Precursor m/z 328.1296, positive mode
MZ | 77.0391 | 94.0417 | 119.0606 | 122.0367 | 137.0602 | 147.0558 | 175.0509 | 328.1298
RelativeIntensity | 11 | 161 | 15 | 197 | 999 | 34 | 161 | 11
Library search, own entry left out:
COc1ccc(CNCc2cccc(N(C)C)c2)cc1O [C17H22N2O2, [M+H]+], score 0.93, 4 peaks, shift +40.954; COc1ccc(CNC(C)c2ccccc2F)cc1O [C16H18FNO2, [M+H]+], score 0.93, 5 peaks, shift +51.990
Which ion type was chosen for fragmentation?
[M+H]+
Neutral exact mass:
327.1219
Which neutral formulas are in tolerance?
C17H17N3O4 (+1.3 ppm), C10H14F5N7 (-2.3 ppm), C13H24F2NO2PS (-3.1 ppm), C17H20ClF2NO (+6.6 ppm); 49 CHNOPSFCl formulas within 10 ppm
Predicted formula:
C17H17N3O4
Canonical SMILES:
COc1ccc(CNC(=O)c2ccc3c(c2)[nH]c(=O)n3C)cc1O
Instrument:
Bruker timsTOF Pro 2
CE:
stepped 20/40/60 eV
Collision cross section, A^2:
183.3
